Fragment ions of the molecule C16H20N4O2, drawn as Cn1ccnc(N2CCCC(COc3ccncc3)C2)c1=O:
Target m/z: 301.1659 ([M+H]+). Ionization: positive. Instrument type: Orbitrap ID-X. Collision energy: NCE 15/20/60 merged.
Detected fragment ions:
81.0698 3 C6H9+
111.0552 15 C5H7N2O+
138.0662 9 C6H8N3O+
152.0817 55 C7H10N3O+
178.0976 3 C9H12N3O+
206.1287 100 C11H16N3O+
